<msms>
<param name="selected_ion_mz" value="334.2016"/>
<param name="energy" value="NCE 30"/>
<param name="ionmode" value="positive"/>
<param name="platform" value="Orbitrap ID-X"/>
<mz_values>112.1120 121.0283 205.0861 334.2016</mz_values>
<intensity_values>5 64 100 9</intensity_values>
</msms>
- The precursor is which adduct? [M+H]+
- What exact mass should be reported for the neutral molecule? 333.1940
- Annotated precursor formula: C19H28NO4+
- What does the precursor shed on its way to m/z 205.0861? C7H15NO
- What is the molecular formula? C19H27NO4
- Unsaturation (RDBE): 7
- What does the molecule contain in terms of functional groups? amide, alcohol, benzene ring, piperidine
- Name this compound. {3-methyl-1-[4-(oxan-4-yloxy)benzoyl]piperidin-3-yl}methanol
- Report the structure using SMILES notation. CC1(CO)CCCN(C(=O)c2ccc(OC3CCOCC3)cc2)C1
